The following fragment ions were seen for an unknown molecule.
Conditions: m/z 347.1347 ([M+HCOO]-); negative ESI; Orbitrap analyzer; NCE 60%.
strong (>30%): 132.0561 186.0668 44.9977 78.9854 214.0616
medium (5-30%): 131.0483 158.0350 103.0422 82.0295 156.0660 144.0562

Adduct [M+HCOO]- -> M = 347.1347 - 44.9982 = 302.1365 Da
5 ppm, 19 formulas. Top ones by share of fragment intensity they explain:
C9H19N8O2P -1.2 ppm, 86%
C10H19ClN8O -1.8 ppm, 82%
C11H14N10O +4.3 ppm, 91%
C15H18N4O3 -4.6 ppm, 91%
The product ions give C15H18N4O3 and C11H14N10O the same support; formula: C15H18N4O3 (-4.6 ppm, RDBE 9).
Fragments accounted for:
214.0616 C11H8N3O2-, loss of C5H11NO3
186.0668 C10H8N3O-, loss of C6H11NO4
158.0350 C8H4N3O-, loss of C8H15NO4
132.0561 C7H6N3-, loss of C9H13NO5
131.0483 C7H5N3-, loss of C9H14NO5
Rough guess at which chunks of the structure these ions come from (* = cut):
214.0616 *C(=O)CC(*)C(=O)Nc1ccc2[nH]ncc2c1
158.0350 *C(=O)Nc1ccc2[nH]ncc2c1
132.0561 *Nc1ccc2[nH]ncc2c1
131.0483 *Nc1ccc2[nH]ncc2c1
Candidate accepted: COCCN1CC(C(=O)Nc2ccc3[nH]ncc3c2)CC1=O, C15H18N4O3.
